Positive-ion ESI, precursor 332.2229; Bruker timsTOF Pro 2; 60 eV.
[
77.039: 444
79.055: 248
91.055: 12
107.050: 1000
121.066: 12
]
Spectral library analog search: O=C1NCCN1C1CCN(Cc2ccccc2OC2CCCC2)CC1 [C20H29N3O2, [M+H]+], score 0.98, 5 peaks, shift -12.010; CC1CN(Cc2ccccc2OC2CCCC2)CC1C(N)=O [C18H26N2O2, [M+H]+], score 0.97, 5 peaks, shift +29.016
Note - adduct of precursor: [M+H]+
Mass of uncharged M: 331.2147
Which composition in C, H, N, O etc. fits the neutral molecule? C20H29NO3
Are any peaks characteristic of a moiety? 77.039 = phenyl
Which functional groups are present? tertiary amine; benzene ring; morpholine
Top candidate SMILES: O(c1ccccc1CN1CCOC2(CCOCC2)C1)C1CCCC1
